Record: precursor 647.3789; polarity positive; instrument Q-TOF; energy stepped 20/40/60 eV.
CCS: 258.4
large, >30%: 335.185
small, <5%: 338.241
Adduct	[2M+Na]+
Neutral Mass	312.1950
Formula	C18H24N4O
